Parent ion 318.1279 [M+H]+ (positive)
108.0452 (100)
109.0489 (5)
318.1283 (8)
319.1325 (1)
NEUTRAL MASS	317.1198
FORMULA	C16H19N3O2S
SMILES	Cn1ccc(C(=O)N2CCC(NC(=O)c3ccsc3)CC2)c1
INSTRUMENT	Bruker timsTOF Pro 2
COLLISION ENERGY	20 eV
CCS	178.4
